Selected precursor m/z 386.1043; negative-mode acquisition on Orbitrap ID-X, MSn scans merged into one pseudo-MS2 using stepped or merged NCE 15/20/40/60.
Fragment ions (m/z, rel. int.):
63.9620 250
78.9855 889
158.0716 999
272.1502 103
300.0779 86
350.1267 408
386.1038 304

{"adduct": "[M+Cl]-", "formula": "C15H21N5O3S", "neutral_losses": "ClH (hydrogen chloride) to 350.1267", "smiles": "Cc1cc(-c2ccncc2)nn1CCNC(=O)CN(C)S(C)(=O)=O"}
